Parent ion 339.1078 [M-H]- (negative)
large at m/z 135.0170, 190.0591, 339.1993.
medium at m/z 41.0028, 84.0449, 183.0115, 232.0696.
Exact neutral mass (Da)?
340.1147
From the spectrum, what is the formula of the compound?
C15H15F3N4O2
State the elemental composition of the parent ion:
C15H14F3N4O2-
Connectivity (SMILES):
O=C(CCc1ccc(=O)[nH]c1)N1CCn2nc(C(F)(F)F)cc2C1
Instrument:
Orbitrap ID-X
Which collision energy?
NCE 45
